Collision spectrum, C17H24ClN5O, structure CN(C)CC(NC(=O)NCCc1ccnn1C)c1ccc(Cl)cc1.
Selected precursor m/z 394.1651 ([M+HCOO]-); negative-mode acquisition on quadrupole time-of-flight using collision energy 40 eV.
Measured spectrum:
strong (>30%): 111.001 [C6H4Cl-] 152.027 [C8H7ClN-]
medium (5-30%): 240.091 [C11H15ClN3O-]
Ion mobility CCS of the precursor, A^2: 200.5
